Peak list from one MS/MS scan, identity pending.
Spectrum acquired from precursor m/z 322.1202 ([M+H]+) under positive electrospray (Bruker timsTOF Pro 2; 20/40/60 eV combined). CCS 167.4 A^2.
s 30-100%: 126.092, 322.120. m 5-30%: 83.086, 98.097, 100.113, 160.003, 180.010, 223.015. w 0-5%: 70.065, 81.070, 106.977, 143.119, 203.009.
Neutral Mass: 321.1123
Precursor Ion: C13H19F3N3OS+
Fragments: 223.015 C7H6F3N2OS+; 126.092 C7H12NO+; 100.113 C6H14N+
Formula: C13H18F3N3OS
Rdbe: 5
Groups: urea; thiazole; trifluoromethyl
Smiles: O=C(NCCc1nc(C(F)(F)F)cs1)N1CCCCCC1
